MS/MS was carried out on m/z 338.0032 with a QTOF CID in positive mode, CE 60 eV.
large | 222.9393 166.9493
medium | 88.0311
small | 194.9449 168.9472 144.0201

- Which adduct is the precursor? [M+H]+
- Composition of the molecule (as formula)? C14H12BrNO4
- Best-matching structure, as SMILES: O=C(O)C1CCN(C(=O)c2cc3cccc(Br)c3o2)C1
- Proposed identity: 1-(7-bromo-1-benzofuran-2-carbonyl)pyrrolidine-3-carboxylic acid
